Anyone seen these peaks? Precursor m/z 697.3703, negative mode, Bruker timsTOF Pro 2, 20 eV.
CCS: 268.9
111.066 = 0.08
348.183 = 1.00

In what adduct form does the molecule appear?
[2M-H]-
Chemical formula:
C20H23N5O
Please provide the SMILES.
Cc1n[nH]c(CNC(=O)NC(c2ccccc2C)c2ccccc2C)n1
